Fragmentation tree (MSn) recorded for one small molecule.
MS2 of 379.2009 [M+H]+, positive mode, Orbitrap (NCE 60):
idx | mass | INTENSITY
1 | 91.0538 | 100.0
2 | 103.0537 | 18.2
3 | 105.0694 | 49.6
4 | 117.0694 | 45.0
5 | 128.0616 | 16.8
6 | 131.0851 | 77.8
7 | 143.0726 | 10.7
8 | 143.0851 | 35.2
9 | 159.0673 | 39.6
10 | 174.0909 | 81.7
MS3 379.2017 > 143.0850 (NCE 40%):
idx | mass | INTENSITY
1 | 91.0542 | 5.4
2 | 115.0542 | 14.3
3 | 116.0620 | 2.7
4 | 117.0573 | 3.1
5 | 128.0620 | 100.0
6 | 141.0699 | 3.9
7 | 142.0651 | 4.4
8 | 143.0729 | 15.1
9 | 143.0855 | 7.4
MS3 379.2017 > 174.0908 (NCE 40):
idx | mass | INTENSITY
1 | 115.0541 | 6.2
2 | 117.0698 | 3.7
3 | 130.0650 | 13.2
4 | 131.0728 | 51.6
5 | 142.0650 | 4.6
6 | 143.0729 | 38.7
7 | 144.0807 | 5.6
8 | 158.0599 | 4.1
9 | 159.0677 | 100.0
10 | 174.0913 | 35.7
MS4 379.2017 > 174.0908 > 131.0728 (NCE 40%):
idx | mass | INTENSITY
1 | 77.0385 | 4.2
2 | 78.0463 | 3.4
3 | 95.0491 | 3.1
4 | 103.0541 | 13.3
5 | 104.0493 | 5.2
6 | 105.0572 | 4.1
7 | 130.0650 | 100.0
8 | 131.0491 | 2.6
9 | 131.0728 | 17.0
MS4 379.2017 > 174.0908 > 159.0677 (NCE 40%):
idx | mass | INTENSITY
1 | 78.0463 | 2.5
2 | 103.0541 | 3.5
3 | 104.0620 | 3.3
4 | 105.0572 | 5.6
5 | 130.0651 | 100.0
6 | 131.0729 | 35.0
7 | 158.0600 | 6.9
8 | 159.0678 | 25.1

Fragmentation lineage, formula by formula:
C23H27N2O3+ -(C12H16N2O3)-> C11H11+
C23H27N2O3+ -(C12H15NO2)-> C11H12NO+ -(C2H3O)-> C9H9N+
C23H27N2O3+ -(C12H15NO2)-> C11H12NO+ -(CH3)-> C10H9NO+
{"formula": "C23H26N2O3", "name": "N-[2-(5-methoxy-1H-indol-3-yl)ethyl]-4-phenyltetrahydro-2H-pyran-4-carboxamide", "smiles": "COc1ccc2[nH]cc(CCNC(=O)C3(c4ccccc4)CCOCC3)c2c1"}
